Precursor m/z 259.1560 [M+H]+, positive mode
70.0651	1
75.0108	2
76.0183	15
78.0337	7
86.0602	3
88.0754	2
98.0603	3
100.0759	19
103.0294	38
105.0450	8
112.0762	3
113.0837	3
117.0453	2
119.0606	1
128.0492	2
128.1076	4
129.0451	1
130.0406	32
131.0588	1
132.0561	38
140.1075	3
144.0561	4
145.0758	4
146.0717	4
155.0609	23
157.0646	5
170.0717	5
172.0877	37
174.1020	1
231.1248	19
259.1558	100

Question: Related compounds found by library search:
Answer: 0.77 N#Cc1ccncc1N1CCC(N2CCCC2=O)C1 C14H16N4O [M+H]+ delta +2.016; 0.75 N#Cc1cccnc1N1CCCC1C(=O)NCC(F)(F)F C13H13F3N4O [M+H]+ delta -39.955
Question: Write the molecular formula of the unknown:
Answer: C14H18N4O
Question: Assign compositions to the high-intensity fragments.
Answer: 231.1248 C12H15N4O+, 172.0877 C10H10N3+, 155.0609 C10H7N2+, 132.0561 C7H6N3+, 130.0406 C7H4N3+, 103.0294 C6H3N2+, 100.0759 C5H10NO+, 76.0183 C5H2N+
Question: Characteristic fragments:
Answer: 100.0759 = methylene-morpholinium
Question: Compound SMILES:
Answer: N#Cc1ccncc1N1CCC(N2CCOCC2)C1
Question: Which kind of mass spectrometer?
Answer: Bruker timsTOF Pro 2
Question: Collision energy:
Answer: stepped 20/40/60 eV
Question: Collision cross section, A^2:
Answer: 155.4
